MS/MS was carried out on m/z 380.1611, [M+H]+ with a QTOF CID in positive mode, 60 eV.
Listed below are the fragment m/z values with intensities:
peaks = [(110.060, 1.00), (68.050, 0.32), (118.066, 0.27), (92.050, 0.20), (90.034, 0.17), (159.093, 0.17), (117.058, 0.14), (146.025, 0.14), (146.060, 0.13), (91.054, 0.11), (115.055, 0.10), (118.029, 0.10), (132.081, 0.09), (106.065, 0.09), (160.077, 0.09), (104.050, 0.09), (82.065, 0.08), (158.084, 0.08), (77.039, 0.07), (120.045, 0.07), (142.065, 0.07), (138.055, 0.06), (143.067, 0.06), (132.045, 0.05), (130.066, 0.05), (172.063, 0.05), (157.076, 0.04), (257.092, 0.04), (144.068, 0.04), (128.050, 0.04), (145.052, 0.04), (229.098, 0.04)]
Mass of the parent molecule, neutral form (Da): 379.1532. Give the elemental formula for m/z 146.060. C9H8NO+. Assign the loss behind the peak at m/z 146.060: C12H14N2O3. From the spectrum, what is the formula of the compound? C21H21N3O4. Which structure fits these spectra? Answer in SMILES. COc1cccc(NC(=O)c2cccc(NC(=O)Cc3c(C)noc3C)c2)c1.
